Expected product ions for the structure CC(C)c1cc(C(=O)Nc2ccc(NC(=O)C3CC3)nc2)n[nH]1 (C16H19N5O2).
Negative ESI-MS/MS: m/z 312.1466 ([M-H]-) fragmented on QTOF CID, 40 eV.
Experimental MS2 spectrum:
(65.0147,0.02); (81.0468,0.03); (94.0512,0.03); (94.0542,0.06); (109.0392,0.05); (109.0768,0.46); (132.0577,0.02); (134.0360,0.64); (135.0207,0.03); (158.0372,0.05); (158.0581,0.05); (160.0147,0.03); (162.0786,0.02); (176.0851,0.13); (190.0994,0.03); (200.0826,0.51); (202.0613,1.00); (269.1410,0.07)
